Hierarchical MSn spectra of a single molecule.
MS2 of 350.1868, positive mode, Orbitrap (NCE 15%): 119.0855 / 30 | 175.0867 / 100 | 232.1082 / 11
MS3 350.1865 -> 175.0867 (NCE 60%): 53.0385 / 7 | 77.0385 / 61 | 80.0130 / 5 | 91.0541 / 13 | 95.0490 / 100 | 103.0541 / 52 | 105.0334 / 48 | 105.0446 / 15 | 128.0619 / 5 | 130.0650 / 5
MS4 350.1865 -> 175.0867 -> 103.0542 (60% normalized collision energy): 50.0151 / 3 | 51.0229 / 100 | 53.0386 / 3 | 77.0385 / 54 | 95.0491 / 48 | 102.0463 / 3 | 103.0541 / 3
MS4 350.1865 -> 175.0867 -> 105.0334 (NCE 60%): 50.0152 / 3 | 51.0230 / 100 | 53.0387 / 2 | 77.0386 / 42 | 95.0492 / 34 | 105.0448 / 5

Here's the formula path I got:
C21H24N3O2+ -(C11H13NO)-> C10H11N2O+ -(C2H4N2O)-> C8H7+
adduct	[M+H]+
formula	C21H23N3O2
smiles	Cc1ccc(C(C)N(C)C(=O)NCc2cc(-c3ccccc3)on2)cc1
